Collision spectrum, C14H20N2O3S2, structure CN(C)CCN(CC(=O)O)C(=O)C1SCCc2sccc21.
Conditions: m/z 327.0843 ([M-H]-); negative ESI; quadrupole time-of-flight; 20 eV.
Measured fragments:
145.098 (100%) | 152.983 (6%) | 180.978 (5%) | 238.036 (2%) | 249.106 (15%) | 283.094 (67%) | 309.073 (2%) | 327.084 (48%)
